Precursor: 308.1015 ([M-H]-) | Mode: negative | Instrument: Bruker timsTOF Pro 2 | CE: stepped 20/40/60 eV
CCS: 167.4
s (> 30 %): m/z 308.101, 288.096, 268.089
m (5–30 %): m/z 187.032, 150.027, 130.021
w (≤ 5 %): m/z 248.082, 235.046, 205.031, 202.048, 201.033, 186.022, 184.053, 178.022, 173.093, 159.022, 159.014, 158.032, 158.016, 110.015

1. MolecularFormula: C15H14F3N3O
2. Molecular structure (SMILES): C(=O)(c1c[nH]nc1-c1c(F)cccc1F)N1CCCC1CF
